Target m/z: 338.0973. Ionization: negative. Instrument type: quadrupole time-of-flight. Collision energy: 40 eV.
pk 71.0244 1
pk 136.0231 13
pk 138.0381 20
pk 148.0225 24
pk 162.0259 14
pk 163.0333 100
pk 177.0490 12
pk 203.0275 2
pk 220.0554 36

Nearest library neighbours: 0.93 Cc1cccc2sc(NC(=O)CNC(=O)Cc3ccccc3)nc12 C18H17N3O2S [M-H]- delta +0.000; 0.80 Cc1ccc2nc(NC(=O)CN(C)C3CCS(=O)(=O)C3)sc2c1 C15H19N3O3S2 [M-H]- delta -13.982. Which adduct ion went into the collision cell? [M-H]-. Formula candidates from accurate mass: C18H17N3O2S (+1.3 ppm), C9H17F4N3O6 (-2.3 ppm), C13H12F3N7O (-2.8 ppm), C16H19FNO4P (+3.0 ppm), C12H20Cl2FN5O (+5.0 ppm); 71 CHNOPSFCl formulas within 10 ppm. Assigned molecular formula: C18H17N3O2S. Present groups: amide, benzene ring, thiazole. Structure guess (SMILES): c1cccc(CC(=O)NCC(=O)Nc2nc3ccc(C)cc3s2)c1. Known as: N-{[(6-methyl-1,3-benzothiazol-2-yl)carbamoyl]methyl}-2-phenylacetamide.
